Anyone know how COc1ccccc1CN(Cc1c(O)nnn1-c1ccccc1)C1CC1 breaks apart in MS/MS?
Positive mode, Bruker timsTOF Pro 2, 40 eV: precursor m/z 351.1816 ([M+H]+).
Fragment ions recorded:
(77.039,130) C6H5+, (91.055,494) C7H7+, (93.070,89) C7H9+, (117.058,107) C8H7N+, (118.065,61) C8H8N+, (121.066,999) C8H9O+, (174.067,392) C9H8N3O+, (178.123,21) C11H16NO+
